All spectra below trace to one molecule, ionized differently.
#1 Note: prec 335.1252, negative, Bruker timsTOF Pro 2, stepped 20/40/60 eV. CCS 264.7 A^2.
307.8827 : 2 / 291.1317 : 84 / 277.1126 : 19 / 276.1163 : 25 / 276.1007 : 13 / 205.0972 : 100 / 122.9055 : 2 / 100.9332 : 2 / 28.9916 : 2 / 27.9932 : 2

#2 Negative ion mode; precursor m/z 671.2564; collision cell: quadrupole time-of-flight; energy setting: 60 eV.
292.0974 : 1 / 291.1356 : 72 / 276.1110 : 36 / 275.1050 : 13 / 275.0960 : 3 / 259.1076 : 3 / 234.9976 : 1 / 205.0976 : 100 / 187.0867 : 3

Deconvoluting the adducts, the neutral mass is 336.1325 from 335.1252 as [M-H]-, 336.1318 from 671.2564 as [2M-H]-.
Proposed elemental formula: C16H20N2O6. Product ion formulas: from the [M-H]- precursor, 276.1163 C14H16N2O4-. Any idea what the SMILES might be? COCC(=O)N1CCc2c(NC(=O)C(C)(OC)C(=O)O)cccc21.
